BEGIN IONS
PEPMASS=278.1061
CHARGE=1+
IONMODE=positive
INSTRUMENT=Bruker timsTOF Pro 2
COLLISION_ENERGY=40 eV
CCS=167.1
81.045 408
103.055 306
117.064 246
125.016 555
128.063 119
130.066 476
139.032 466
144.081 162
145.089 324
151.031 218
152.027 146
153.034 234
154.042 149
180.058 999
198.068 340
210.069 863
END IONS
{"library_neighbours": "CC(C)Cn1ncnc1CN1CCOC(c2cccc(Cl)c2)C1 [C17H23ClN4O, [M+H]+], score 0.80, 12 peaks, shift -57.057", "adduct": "[M+H]+", "formula": "C14H16ClN3O", "fragments": "210.069 C11H13ClNO+; 180.058 C10H11ClN+; 125.016 C7H6Cl+", "smiles": "Clc1ccc(C2CN(Cc3ncc[nH]3)CCO2)cc1", "name": "2-(4-chlorophenyl)-4-[(1H-imidazol-2-yl)methyl]morpholine"}
